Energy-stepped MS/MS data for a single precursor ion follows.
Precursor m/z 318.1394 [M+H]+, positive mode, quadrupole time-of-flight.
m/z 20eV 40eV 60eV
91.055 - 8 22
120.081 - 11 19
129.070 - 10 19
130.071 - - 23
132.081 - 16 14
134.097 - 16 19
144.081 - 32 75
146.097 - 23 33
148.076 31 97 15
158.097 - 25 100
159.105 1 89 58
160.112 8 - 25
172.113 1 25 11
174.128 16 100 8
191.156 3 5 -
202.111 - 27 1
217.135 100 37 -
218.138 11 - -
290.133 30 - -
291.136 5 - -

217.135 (C13H17N2O+) is most intense at low collision energy but is overtaken by 158.097 (C11H12N+) at high collision energy.
{"fragments": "217.135 C13H17N2O+, 174.128 C12H16N+, 172.113 C12H14N+, 160.112 C11H14N+, 159.105 C11H13N+, 158.097 C11H12N+, 146.097 C10H12N+, 144.081 C10H10N+", "formula": "C15H19N5OS", "name": "2-[3-(dimethylamino)phenyl]-N-(1,2,3-thiadiazol-5-yl)pyrrolidine-1-carboxamide", "smiles": "CN(C)c1cccc(C2CCCN2C(=O)Nc2cnns2)c1"}
